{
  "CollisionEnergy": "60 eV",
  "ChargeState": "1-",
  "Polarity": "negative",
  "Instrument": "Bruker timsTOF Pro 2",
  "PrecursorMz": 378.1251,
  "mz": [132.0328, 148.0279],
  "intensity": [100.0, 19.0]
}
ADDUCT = [M-H]-
FORMULA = C16H21N5O4S
SMILES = O=C(CN1CCN(S(=O)(=O)c2ccc3[nH]c(=O)[nH]c3c2)CC1)NC1CC1
NAME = N-cyclopropyl-2-{4-[(2-oxo-2,3-dihydro-1H-1,3-benzodiazol-5-yl)sulfonyl]piperazin-1-yl}acetamide
